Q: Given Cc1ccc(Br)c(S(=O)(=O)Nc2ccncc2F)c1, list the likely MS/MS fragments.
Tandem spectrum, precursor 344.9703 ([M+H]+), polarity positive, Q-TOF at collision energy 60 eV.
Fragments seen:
85.033	100
89.039	63
90.047	94
93.045	18
112.043	68
168.965	39
186.059	7
201.083	6
